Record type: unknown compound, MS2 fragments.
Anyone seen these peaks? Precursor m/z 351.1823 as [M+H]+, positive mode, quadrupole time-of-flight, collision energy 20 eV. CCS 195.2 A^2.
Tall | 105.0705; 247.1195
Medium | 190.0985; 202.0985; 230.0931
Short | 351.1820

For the [M+H]+ case the neutral comes to 351.1823 - 1.0073 = 350.1750 Da.
Formula: C20H22N4O2, +2.1 ppm, RDBE 12 (one of 47 candidates at 10 ppm).
Diagnostic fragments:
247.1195 C12H15N4O2+, loss of C8H8
230.0931 C12H12N3O2+, loss of C8H11N
202.0985 C11H12N3O+, loss of C9H11NO
190.0985 C10H12N3O+, loss of C10H11NO
105.0705 C8H9+, loss of C12H14N4O2
Substructures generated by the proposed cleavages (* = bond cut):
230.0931 *C(=O)Cn1c(=O)ncn1-c1cc(C)ccc1C
202.0985 *Cn1c(=O)ncn1-c1cc(C)ccc1C
190.0985 *n1c(=O)ncn1-c1cc(C)ccc1C
The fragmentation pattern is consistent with Cc1ccc(C)c(-n2cnc(=O)n2CC(=O)NC(C)c2ccccc2)c1, formula C20H22N4O2.
